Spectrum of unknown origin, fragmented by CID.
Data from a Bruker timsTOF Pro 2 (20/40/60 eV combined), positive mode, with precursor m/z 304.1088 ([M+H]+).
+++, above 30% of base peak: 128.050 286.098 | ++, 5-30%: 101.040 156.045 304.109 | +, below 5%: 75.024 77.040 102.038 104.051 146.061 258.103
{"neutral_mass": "303.1008", "precursor_ion": "C18H14N3O2+", "fragments": "286.098 C18H12N3O+, 156.045 C10H6NO+, 128.050 C9H6N+", "diagnostic_ions": "77.040 = phenyl", "formula": "C18H13N3O2", "groups": "amide, lactam, benzene ring, pyridine", "smiles": "O=C1Cc2cc(NC(=O)c3ccc4ccccc4n3)ccc2N1"}
